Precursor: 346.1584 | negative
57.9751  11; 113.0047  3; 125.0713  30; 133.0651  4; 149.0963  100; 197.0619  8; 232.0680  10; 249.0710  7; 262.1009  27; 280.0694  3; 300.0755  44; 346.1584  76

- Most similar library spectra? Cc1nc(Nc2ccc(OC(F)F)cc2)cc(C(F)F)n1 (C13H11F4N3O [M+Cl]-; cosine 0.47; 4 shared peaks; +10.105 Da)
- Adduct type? [M-H]-
- Exact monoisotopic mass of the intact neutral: 347.1667
- Empirical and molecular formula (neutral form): C18H25N3O2S
- Which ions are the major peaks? 262.1009 C13H16N3OS-, 149.0963 C10H13O-, 133.0651 C9H9O-
- Which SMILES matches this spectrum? CCCCC(=O)Nc1nnc(COc2ccc(C(C)(C)C)cc2)s1
- Which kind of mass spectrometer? Orbitrap ID-X
- Collision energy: NCE 20/30/60 merged
